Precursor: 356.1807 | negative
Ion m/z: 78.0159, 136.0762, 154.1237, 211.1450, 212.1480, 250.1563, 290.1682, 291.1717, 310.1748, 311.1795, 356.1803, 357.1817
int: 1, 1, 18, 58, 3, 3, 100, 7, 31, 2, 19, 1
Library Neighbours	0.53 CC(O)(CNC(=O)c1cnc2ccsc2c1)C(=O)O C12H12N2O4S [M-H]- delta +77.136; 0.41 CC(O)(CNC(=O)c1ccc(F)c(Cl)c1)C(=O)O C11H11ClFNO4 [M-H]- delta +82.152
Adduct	[M+HCOO]-
Neutral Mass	311.1821
Candidate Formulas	C13H24F3N3O2 (+1.4 ppm), C16H26FN3S (-2.1 ppm), C16H23F2N3O (+5.1 ppm), C19H22FN3 (+8.7 ppm); 17 CHNOPSFCl formulas within 10 ppm
Formula	C13H24F3N3O2
Precursor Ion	C14H25F3N3O4-
Fragments	310.1748 C13H23F3N3O2-; 290.1682 C13H22F2N3O2-; 250.1563 C13H20N3O2-; 211.1450 C11H19N2O2-; 154.1237 C9H16NO-
Neutral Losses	CH2O2 (formic acid from the adduct) to 310.1748
Groups	alcohol, tertiary amine, urea, trifluoromethyl
Smiles	CN(CCO)C1(CNC(=O)NCC(F)(F)F)CCCCC1
Instrument	Bruker timsTOF Pro 2
Collision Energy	stepped 20/40/60 eV
Ccs	178.6
